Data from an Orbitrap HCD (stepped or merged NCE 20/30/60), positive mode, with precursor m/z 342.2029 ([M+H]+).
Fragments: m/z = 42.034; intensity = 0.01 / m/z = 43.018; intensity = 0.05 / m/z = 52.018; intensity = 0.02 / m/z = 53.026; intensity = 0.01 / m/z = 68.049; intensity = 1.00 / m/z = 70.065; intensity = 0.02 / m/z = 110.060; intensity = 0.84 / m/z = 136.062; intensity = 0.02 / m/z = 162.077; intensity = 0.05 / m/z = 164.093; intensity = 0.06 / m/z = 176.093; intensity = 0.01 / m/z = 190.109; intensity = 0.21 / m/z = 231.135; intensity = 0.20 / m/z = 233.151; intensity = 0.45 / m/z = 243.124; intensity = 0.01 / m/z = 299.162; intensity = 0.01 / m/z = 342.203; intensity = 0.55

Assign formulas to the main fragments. 233.151 C11H17N6+, 110.060 C6H8NO+, 68.049 C4H6N+
Neutral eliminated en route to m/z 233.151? C6H7NO
Substructure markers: 136.062 = protonated adenine
Which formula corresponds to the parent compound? C17H23N7O
Putative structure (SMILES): CCn1cnc2c(N3CCN(Cc4c(C)noc4C)CC3)ncnc21
What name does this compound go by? 6-{4-[(3,5-dimethyl-1,2-oxazol-4-yl)methyl]piperazin-1-yl}-9-ethyl-9H-purine
